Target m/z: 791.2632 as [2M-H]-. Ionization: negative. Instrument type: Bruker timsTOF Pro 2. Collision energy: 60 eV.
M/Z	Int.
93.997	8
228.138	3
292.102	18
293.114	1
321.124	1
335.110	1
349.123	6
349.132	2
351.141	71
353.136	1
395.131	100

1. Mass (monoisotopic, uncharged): 396.1355
2. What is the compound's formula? C18H24N2O6S
3. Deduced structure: CNS(=O)(=O)c1cc(C(=O)N2C(C(=O)O)CC3CCCCC32)ccc1OC
4. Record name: 1-[4-methoxy-3-(methylsulfamoyl)benzoyl]-octahydro-1H-indole-2-carboxylic acid
